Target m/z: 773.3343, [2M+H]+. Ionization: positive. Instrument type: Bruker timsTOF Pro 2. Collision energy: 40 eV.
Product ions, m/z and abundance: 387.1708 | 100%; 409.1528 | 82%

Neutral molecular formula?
C24H22N2O3
